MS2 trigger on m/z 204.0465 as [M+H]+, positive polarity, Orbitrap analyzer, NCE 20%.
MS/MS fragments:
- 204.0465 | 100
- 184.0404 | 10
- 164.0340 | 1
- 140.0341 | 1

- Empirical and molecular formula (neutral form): C8H7F2NO3
- Mass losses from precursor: FH (hydrogen fluoride) to 184.0404
- Calculate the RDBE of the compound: 5
- SMILES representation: OC(=O)c1ccn(CC(F)F)c(=O)c1
